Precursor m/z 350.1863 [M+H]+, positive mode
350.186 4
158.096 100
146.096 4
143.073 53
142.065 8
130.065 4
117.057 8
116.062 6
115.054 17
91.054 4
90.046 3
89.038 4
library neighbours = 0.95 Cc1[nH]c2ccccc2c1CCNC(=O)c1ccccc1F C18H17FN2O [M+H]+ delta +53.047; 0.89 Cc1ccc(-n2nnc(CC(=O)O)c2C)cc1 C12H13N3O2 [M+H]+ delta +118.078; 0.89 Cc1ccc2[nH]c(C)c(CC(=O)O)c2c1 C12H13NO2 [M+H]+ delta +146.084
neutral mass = 349.1790
candidate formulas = C21H23N3O2 (0.0 ppm), C18H24FN3O3 (-3.3 ppm), C9H26F2N7O3P (-3.6 ppm), C16H23F4N3O (+3.7 ppm), C10H25F2N5O6 (+5.0 ppm); 20 CHNOPSFCl formulas within 5 ppm
formula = C21H23N3O2
diagnostic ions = 130.065 = indolylmethyl (quinolinium); 91.054 = benzyl/tropylium
smiles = c1cccc2c(CCNCc3ccc(C=CC(=O)NO)cc3)c(C)[nH]c12
name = Panobinostat
instrument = Orbitrap ID-X, MSn scans merged into one pseudo-MS2
collision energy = NCE 15/20/40/60 merged
